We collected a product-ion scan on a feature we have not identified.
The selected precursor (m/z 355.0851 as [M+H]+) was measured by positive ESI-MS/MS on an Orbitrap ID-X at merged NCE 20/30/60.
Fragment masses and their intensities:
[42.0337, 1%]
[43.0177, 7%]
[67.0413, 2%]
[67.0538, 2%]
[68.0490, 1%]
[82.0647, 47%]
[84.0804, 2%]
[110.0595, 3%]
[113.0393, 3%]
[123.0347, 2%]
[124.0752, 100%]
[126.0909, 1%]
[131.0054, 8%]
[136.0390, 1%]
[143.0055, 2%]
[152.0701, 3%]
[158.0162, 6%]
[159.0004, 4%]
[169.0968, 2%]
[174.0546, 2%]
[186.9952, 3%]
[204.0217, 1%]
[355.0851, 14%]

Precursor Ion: C16H17ClFN2O4+
Fragments: 131.0054 C6H5ClF+, 124.0752 C7H10NO+, 82.0647 C5H8N+
Formula: C16H16ClFN2O4
Smiles: Cc1noc(C)c1C(C)C(=O)NC(C(=O)O)c1ccc(Cl)c(F)c1
